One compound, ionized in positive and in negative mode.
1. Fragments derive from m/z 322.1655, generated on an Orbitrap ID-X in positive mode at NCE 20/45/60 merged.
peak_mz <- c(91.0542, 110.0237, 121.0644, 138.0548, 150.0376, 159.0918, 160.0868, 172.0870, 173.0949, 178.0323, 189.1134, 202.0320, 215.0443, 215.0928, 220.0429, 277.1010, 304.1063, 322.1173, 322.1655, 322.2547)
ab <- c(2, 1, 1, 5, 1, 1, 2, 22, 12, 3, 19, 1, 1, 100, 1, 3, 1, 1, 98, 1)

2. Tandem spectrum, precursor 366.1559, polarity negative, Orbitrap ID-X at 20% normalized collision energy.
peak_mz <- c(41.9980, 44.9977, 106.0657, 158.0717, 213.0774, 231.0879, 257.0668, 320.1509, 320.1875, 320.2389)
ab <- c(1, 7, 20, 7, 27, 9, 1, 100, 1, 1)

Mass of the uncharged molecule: 321.1582 from 322.1655 as [M+H]+, 321.1577 from 366.1559 as [M+HCOO]-.
FORMULA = C18H19N5O
FRAGMENTS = from the [M+HCOO]- precursor, 320.1509 C18H18N5O-; 213.0774 C11H9N4O-; 158.0717 C9H8N3-; 106.0657 C7H8N-
SMILES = Cc1ccccc1NC(=O)NCc1cc(-c2ccncc2)nn1C
